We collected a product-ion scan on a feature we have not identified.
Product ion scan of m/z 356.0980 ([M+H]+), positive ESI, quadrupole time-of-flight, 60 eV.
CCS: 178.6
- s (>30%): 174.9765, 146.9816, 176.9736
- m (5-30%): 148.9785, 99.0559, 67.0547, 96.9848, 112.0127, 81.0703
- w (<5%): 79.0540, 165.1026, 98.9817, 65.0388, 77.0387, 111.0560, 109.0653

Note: [M+H]+ assumed; M = 356.0980 - 1.0073 = 355.0907 Da.
Searched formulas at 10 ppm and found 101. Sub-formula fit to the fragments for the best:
C10H14N9O4P +0.2 ppm, 99%
C14H15F2N5O2S -2.1 ppm, 100%
C16H16ClF2N3O2 +2.3 ppm, 100%
C15H16F2N3O3P +2.8 ppm, 100%
C15H19FN3O2PS -3.5 ppm, 100%
Coverage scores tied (C16H16ClF2N3O2, C14H15F2N5O2S); formula set to C16H16ClF2N3O2 (+2.3 ppm, RDBE 9).
How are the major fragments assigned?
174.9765 C7H2ClF2O+, loss of C9H15N3O
165.1026 C9H13N2O+, loss of C7H4ClF2NO
146.9816 C6H2ClF2+, loss of C10H15N3O2
99.0559 C4H7N2O+, loss of C12H10ClF2NO
81.0703 C6H9+, loss of C10H8ClF2N3O2
79.0540 C6H7+, loss of C10H10ClF2N3O2
67.0547 C5H7+, loss of C11H10ClF2N3O2
So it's Cc1nnc(CC2CCC(NC(=O)c3ccc(F)c(Cl)c3F)C2)o1, which fits C16H16ClF2N3O2.
